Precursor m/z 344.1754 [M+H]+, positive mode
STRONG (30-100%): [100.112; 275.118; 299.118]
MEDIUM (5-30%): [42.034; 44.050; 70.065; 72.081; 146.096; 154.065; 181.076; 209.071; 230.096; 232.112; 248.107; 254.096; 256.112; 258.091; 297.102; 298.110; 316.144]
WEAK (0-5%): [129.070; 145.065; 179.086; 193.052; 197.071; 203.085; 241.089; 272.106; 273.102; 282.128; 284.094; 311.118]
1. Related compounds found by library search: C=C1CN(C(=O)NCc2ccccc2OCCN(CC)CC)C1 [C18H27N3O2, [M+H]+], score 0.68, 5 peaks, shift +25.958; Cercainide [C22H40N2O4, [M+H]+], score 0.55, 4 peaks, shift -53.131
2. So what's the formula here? C22H21N3O
3. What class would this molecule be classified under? Phenylpyridines
4. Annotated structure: NC(=O)c1cnc(-c2ccc(C3(N)CCC3)cc2)c(-c2ccccc2)c1
5. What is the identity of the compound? AZD-26
6. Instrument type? Orbitrap ID-X
7. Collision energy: NCE 60
